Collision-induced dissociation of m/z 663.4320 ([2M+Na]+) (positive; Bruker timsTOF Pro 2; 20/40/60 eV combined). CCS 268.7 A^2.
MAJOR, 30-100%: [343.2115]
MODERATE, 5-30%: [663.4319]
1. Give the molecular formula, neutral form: C17H28N4O2
2. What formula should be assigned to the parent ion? C34H56N8NaO4+
3. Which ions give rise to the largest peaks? 343.2115 C17H28N4NaO2+
